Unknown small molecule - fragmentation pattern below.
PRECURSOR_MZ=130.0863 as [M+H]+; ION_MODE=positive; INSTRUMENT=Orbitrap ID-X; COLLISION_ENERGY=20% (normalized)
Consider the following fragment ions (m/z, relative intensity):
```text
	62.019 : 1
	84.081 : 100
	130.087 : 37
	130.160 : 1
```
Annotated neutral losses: CH2O2 (formic acid (or H2O + CO)) to 84.081
What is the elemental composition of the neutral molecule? C6H11NO2
Structure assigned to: pipecolate
Report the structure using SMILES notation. O=C(O)C1CCCCN1
Detected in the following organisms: Phaseolus vulgaris, Lunaria annua, among others
